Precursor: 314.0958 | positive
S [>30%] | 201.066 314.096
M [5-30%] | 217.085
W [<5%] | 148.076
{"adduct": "[M+H]+", "formula": "C16H15N3O2S", "precursor_ion": "C16H16N3O2S+", "fragments": "217.085 C11H11N3O2+, 201.066 C11H9N2O2+", "groups": "urea, pyridine, furan, thiophene", "smiles": "O=C(NCc1ccnc(-c2ccco2)c1)NCc1cccs1", "instrument": "Orbitrap ID-X", "collision_energy": "NCE 20%"}
